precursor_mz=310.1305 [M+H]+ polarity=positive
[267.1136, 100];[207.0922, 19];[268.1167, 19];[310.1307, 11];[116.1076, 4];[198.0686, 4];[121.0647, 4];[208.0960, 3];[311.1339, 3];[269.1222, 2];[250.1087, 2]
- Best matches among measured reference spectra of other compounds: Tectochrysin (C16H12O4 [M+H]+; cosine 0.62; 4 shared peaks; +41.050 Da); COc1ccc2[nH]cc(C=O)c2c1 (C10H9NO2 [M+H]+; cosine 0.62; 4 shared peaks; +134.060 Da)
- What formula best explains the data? C16H15N5O2
- Neutral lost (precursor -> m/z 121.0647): C8H7N5O
- Which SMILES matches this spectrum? c1(-c2nnn[nH]2)ccc(NC(=O)C(OC)c2ccccc2)cc1
- Compound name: 2-methoxy-2-phenyl-N-[4-(1H-1,2,3,4-tetrazol-5-yl)phenyl]acetamide
- MS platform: Bruker timsTOF Pro 2
- Energy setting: 20 eV
- CCS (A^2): 183.7
